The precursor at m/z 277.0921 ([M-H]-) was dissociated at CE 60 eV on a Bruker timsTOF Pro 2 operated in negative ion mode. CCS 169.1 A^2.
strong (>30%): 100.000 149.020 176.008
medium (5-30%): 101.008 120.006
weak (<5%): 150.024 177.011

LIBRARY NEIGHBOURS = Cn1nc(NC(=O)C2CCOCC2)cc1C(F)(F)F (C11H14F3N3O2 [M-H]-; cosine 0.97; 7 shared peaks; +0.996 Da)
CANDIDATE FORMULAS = C10H13F3N4O2 (+1.1 ppm), C12H17ClF2N2O (-1.3 ppm), C15H16ClFN2 (+2.8 ppm), C5H14ClF3N8 (+4.2 ppm), C8H18F3N2O3P (-4.8 ppm); 25 CHNOPSFCl formulas within 10 ppm
FORMULA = C10H13F3N4O2
PRECURSOR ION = C10H12F3N4O2-
FRAGMENTS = 176.008 C5HF3N3O-; 120.006 C4HF3N-
RDBE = 5
SMILES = N(C(C)=O)C(C)C(=O)Nc1cc(C(F)(F)F)n(C)n1
